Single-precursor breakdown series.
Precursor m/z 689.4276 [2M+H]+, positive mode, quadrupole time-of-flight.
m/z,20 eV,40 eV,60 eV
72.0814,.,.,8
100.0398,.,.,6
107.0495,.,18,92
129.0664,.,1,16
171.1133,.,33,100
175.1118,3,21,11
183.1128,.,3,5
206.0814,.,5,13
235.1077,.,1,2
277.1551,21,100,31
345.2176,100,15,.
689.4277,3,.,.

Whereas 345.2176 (C20H29N2O3+) is the most intense fragment under gentle conditions, 171.1133 (C8H15N2O2+) prevails under harsh ones.
FORMULA	C20H28N2O3
SMILES	CC(C)N1CC(C(=O)NCc2ccccc2OC2CCCC2)CC1=O
